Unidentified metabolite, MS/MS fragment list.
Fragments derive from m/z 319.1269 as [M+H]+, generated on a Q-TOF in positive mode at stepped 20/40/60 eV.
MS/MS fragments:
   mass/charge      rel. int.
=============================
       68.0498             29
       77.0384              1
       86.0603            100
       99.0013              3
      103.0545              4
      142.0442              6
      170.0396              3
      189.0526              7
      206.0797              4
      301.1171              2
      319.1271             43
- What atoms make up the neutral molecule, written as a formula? C14H17F3N2O3
- Which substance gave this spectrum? 4-hydroxy-N-{2-[4-(trifluoromethoxy)phenyl]ethyl}pyrrolidine-2-carboxamide
- Report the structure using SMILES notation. O=C(NCCc1ccc(OC(F)(F)F)cc1)C1CC(O)CN1
